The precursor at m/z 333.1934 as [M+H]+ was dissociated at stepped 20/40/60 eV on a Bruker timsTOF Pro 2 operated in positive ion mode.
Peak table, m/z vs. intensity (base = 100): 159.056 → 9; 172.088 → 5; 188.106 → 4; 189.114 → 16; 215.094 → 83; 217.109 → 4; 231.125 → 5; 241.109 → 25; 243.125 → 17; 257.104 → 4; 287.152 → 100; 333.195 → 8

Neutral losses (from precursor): C2H6O (ethanol) to 287.152. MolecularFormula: C17H24N4O3. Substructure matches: amide; benzene ring. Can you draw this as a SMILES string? CCOC(CC(=O)Nc1cccc(-c2nnc(C)n2C)c1)OCC.
